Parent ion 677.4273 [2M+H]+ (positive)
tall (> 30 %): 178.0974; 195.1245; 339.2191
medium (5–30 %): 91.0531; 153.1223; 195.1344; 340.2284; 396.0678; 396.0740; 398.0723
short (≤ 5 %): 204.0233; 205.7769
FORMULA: C20H26N4O
SMILES: O=C(NC(c1ccccc1)C1CCC1)N1CCC(c2c[nH]cn2)CC1
INSTRUMENT: Bruker timsTOF Pro 2
COLLISION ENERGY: 20/40/60 eV combined
CCS: 266.3
